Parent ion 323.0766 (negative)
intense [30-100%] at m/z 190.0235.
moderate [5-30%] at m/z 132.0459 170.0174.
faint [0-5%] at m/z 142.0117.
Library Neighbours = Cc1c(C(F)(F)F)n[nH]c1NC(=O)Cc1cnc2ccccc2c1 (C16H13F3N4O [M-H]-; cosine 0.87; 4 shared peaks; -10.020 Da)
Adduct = [M-H]-
Candidate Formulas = C13H18F2O5S (-1.3 ppm), C14H11F3N4O2 (+1.4 ppm), C10H21N4O2PS2 (-1.5 ppm), C7H16F4N6S2 (+7.6 ppm); 79 CHNOPSFCl formulas within 10 ppm
Formula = C14H11F3N4O2
Fragments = 190.0235 C6H3F3N3O-; 170.0174 C6H2F2N3O-; 132.0459 C8H6NO-
Smiles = Cc1ccc2oc(C(=O)Nc3[nH]nc(C(F)(F)F)c3C)cc2n1
Instrument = Bruker timsTOF Pro 2
Collision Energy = 40 eV
Ccs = 171.3
